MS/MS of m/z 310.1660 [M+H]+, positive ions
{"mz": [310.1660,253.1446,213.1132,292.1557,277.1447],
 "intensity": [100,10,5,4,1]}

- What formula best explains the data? C17H19N5O
- Which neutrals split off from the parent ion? H2O (water) to 292.1557
- Predicted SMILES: CC1=NOC(CNc2nc(-c3cccnc3)nc3c2CCC3)C1
- Instrument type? Orbitrap ID-X
- Which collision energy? NCE 20
